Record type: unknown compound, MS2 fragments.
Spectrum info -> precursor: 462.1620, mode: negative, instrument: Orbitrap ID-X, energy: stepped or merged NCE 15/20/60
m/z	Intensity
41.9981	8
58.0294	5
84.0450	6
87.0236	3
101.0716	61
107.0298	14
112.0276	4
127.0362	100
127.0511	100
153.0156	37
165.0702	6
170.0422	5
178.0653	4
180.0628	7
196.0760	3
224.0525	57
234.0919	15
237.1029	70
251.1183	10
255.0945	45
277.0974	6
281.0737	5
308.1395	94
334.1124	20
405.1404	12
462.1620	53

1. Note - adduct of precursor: [M-H]-
2. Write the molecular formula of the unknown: C26H23F2N3O3
3. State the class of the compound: Amino acids, peptides, and analogues
4. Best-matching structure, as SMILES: CC(NC(=O)Cc1cc(F)cc(F)c1)C(=O)NC1C(=O)N(C)c2ccccc2-c2ccccc21
